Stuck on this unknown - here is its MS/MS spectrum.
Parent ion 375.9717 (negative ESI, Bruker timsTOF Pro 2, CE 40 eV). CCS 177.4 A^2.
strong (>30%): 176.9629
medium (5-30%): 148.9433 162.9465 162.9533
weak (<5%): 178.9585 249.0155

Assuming [M-H]-, subtracting the adduct gives 375.9717 + 1.0073 = 376.9790 Da for the neutral.
Formula: C13H7Cl2F2N3O4, +2.1 ppm, RDBE 10 (one of 140 candidates at 10 ppm).
Can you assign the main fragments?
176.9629 C5H3Cl2N2O-, loss of C8H3F2NO3
162.9465 C4HCl2N2O-, loss of C9H5F2NO3
Proposed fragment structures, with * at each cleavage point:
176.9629 *Cn1ncc(Cl)c(Cl)c1=O
162.9465 *n1ncc(Cl)c(Cl)c1=O
Formula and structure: C13H7Cl2F2N3O4; c12cc(NC(=O)Cn3ncc(Cl)c(Cl)c3=O)ccc1OC(F)(F)O2
